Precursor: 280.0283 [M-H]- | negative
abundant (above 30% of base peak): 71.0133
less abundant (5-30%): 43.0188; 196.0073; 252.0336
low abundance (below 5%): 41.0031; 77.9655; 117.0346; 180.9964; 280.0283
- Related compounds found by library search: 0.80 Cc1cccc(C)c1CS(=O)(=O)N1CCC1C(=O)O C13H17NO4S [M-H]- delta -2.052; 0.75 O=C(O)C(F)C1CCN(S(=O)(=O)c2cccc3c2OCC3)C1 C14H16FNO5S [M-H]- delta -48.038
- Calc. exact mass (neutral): 281.0358
- Candidate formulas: C12H11NO5S (-0.8 ppm), C6H10F3NO8 (-1.0 ppm), C11H9FN3O3P (-3.5 ppm), C7H11F4NO4S (+3.9 ppm), C10H8ClF4N3 (+4.6 ppm); 21 CHNOPSFCl formulas within 5 ppm
- Best-fit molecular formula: C12H11NO5S
- Candidate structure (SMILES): O=C(O)C1CCN1S(=O)(=O)c1cc2ccccc2o1
- Which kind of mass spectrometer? Orbitrap ID-X, MSn scans merged into one pseudo-MS2
- Which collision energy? NCE 15/20/40/60 merged
